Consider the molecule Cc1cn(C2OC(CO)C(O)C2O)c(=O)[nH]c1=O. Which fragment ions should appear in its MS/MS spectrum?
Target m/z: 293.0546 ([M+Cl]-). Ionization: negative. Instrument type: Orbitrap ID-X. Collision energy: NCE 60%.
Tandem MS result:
41.9980 <100%>,
124.0399 <25%>,
89.0241 <23%>,
125.0351 <19%>
